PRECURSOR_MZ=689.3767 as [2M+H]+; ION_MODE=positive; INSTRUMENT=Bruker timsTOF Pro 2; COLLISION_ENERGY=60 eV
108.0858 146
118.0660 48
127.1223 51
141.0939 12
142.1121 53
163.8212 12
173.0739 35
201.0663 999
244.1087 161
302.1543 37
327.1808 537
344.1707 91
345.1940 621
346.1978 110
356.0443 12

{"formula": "C18H24N4O3", "rdbe": "9", "smiles": "Cc1c[nH]c(=O)n1-c1cccc(C(=O)N2CCN(CC(C)O)CC2)c1"}
